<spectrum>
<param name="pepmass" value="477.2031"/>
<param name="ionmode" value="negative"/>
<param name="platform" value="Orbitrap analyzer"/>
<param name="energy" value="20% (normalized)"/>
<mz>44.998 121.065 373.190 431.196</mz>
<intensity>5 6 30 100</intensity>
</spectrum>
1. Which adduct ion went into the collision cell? [M+HCOO]-
2. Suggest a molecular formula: C26H28N2O4
3. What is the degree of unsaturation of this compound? 14
4. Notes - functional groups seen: amide; benzene ring
5. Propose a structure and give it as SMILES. Cc1cccc(C)c1OCC(=O)Nc1cccc(NC(=O)COc2c(C)cccc2C)c1
6. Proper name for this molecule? 2-(2,6-dimethylphenoxy)-N-(3-{[(2,6-dimethylphenoxy)acetyl]amino}phenyl)acetamide
